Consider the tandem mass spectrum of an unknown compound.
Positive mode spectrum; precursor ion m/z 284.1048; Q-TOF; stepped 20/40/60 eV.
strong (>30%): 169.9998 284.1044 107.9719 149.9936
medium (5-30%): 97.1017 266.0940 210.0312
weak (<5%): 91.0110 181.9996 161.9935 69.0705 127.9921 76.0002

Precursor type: [M+H]+. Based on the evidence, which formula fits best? C10H16F3N3OS. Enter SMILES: C(F)(F)(F)c1nsc(NC(CO)CC(C)(C)C)n1. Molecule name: 4,4-dimethyl-2-{[3-(trifluoromethyl)-1,2,4-thiadiazol-5-yl]amino}pentan-1-ol.
